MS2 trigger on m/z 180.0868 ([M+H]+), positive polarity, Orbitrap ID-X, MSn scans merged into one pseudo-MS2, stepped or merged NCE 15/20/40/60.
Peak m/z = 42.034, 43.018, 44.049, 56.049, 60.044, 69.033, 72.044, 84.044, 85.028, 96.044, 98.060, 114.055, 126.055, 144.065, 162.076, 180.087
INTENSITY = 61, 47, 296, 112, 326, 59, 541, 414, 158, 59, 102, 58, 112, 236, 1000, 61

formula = C6H13NO5
neutral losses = H2O (water) to 162.076
class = Carbohydrates and carbohydrate conjugates
np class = Carbohydrates / Aminosugars and aminoglycosides / Aminosugars
smiles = NC(C=O)C(O)C(O)C(O)CO
name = (2R,3R,4S,5R)-2-amino-3,4,5,6-tetrahydroxyhexanal
reported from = Escherichia coli
